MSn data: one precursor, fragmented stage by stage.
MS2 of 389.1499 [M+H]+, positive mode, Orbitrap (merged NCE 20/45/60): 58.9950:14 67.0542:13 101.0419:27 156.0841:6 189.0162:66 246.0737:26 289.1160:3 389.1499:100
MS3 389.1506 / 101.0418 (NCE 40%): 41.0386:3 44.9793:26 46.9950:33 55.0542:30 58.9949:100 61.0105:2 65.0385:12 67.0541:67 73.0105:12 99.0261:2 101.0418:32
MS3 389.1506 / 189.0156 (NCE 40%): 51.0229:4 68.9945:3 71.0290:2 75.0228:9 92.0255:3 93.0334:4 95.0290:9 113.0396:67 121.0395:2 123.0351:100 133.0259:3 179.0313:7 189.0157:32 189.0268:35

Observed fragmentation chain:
C18H24F3N2O2S+, minus C13H15F3N2O2 gives C5H9S+
C18H24F3N2O2S+, minus C10H20N2S gives C8H4F3O2+
formula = C18H23F3N2O2S
smiles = O=C(c1ccc(OC(F)(F)F)cc1)N1CCCN(C2CCSCC2)CC1
